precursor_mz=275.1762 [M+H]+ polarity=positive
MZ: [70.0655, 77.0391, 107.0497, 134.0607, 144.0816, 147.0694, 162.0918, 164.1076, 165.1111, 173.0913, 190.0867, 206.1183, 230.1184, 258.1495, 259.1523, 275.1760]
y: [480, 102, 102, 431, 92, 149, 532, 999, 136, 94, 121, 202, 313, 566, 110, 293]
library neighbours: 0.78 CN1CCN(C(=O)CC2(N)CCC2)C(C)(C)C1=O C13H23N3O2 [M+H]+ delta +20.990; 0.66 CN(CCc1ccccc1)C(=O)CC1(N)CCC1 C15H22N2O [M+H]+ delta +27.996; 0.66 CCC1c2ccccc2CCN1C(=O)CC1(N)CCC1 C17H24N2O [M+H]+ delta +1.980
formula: C16H22N2O2
fragments: 258.1495 C16H20NO2+, 164.1076 C10H14NO+, 162.0918 C10H12NO+, 134.0607 C8H8NO+, 70.0655 C4H8N+
diagnostic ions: 77.0391 = phenyl
smiles: Cc1ccc2c(c1)OC(C)CN2C(=O)CC1(N)CCC1
instrument: Bruker timsTOF Pro 2
collision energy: stepped 20/40/60 eV
ccs: 168.6
